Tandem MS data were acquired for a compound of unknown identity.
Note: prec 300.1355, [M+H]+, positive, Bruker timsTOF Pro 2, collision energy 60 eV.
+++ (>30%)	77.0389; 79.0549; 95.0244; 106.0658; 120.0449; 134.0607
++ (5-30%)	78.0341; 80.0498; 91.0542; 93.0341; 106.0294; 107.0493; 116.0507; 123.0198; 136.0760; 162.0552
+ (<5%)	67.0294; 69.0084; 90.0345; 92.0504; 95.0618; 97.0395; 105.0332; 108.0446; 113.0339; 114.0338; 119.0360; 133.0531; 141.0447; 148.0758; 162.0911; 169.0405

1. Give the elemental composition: C16H17N3O3
2. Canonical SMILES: CCCn1nc(C(=O)N2CCOc3ccccc32)ccc1=O
